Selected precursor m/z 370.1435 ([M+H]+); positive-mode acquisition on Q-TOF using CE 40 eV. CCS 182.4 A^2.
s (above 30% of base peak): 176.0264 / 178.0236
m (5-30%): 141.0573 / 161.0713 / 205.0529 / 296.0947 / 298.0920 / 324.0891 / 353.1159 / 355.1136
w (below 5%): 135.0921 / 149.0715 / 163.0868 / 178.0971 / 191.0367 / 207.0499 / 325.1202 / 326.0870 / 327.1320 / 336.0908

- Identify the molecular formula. C19H20ClN5O
- Output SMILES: C1CC(CNCc2cc(Cl)cc3cccnc23)Cc2c(C(N)=O)cnn21
- Name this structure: 5-({[(6-chloroquinolin-8-yl)methyl]amino}methyl)-4H,5H,6H,7H-pyrazolo[1,5-a]pyridine-3-carboxamide
